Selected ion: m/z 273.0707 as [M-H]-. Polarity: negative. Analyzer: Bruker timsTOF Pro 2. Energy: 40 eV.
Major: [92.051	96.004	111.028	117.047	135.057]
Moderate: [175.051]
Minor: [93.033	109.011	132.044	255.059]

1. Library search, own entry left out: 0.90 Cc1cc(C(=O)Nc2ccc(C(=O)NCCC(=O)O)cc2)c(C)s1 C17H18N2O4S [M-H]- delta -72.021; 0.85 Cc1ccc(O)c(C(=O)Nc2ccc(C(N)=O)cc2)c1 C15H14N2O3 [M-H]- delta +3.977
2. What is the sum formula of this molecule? C14H14N2O2S
3. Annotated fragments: 135.057 C7H7N2O-; 117.047 C7H5N2-; 111.028 C6H7S-; 96.004 C5H4S-; 92.051 C6H6N-
4. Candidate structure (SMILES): NC(=O)c1ccc(NC(=O)CCc2ccsc2)cc1
